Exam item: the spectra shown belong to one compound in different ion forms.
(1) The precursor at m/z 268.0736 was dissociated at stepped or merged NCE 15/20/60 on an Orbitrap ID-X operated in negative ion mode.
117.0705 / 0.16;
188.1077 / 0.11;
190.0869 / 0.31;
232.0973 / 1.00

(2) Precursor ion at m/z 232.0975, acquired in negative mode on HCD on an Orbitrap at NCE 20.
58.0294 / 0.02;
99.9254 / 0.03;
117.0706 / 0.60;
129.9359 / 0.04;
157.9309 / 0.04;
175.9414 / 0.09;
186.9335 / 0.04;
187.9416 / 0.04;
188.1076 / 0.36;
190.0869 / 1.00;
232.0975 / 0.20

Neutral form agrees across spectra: 233.1042 from 268.0736 as [M+Cl]-; 233.1048 from 232.0975 as [M-H]-.
Neutral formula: C13H15NO3. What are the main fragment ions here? from the [M-H]- precursor, 190.0869 C11H12NO2-; 188.1076 C12H14NO-; 117.0706 C9H9-. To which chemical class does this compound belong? Tetrahydroisoquinolines. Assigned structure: CC(=O)N1CCc2ccccc2C1CC(=O)O.
